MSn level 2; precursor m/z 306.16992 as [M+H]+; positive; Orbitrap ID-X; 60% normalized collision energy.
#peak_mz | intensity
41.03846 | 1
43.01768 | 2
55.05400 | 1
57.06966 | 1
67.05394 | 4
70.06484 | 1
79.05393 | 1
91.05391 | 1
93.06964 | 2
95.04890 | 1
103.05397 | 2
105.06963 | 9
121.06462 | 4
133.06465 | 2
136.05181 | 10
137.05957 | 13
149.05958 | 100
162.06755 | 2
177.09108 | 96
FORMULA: C17H23NO4
SMILES: O=C(NC1CCOCC1)C(C)(C)c1ccc2c(c1)OCCO2
